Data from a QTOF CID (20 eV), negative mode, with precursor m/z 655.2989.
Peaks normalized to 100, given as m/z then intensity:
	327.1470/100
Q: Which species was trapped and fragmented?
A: [2M-H]-
Q: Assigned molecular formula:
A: C17H20N4O3
Q: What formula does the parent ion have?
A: C34H39N8O6-
Q: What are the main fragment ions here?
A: 327.1470 C17H19N4O3-
